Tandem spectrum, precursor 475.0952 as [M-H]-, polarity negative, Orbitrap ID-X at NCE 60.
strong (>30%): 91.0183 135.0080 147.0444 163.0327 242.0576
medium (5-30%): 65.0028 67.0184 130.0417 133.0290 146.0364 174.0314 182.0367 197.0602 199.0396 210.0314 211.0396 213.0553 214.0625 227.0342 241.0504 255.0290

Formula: C25H20N2O6S
Smiles: COc1ccc(OC)c(C2C(C(=O)c3ccco3)=C(O)C(=O)N2c2nc3ccc(C)cc3s2)c1
